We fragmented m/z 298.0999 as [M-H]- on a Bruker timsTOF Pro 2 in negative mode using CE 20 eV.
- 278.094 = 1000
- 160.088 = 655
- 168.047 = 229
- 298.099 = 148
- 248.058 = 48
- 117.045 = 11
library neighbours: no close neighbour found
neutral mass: 299.1070
formula: C16H14FN3O2
neutral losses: FH (hydrogen fluoride) to 278.094
smiles: CN(Cc1nc2ccccc2[nH]1)C(=O)c1ccc(O)cc1F
name: N-[(1H-1,3-benzodiazol-2-yl)methyl]-2-fluoro-4-hydroxy-N-methylbenzamide
